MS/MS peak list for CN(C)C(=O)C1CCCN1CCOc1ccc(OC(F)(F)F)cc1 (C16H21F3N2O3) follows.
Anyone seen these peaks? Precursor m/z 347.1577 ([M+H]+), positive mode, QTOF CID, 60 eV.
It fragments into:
DOMINANT, over 30%: [96.081 [C6H10N+] / 97.089 [C6H11N+]]
INTERMEDIATE, 5 to 30%: [68.050 [C4H6N+] / 82.066 [C5H8N+] / 91.055 [C7H7+] / 95.030 / 274.106 [C13H15F3NO2+]]
MINOR, up to 5%: [69.058 [C4H7N+] / 70.066 [C4H8N+] / 101.039 / 109.046 / 119.050 / 161.021 [C7H4F3O+] / 177.016 [C7H4F3O2+] / 177.053 [C8H8F3O+] / 205.047 [C9H8F3O2+]]
CCS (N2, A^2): 176.8
